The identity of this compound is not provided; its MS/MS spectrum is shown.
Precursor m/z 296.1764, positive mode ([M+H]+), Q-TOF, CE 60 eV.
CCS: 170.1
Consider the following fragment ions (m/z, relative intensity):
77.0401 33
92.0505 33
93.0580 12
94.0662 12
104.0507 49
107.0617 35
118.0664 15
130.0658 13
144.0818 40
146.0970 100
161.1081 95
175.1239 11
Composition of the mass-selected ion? C18H22N3O+. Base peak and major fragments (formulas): 161.1081 C10H13N2+; 146.0970 C10H12N+; 144.0818 C10H10N+; 107.0617 C6H7N2+; 104.0507 C7H6N+. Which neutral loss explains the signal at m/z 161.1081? C8H9NO. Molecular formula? C18H21N3O. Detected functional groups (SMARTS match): lactam; tertiary amine; benzene ring; pyridine. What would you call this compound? 3-{methyl[(pyridin-2-yl)methyl]amino}-1-phenylpiperidin-2-one. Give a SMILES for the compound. CN(Cc1ccccn1)C1CCCN(c2ccccc2)C1=O.
